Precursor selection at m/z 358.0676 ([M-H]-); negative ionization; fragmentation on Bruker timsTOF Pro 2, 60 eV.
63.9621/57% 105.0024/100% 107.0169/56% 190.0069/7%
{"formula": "C16H19ClFNO3S", "precursor_ion": "C16H18ClFNO3S-", "fragments": "107.0169 C3H7O2S-, 105.0024 C3H5O2S-, 63.9621 O2S-", "smiles": "CC(C)(C(=O)NC1CC1c1c(F)cccc1Cl)S(=O)(=O)C1CC1"}
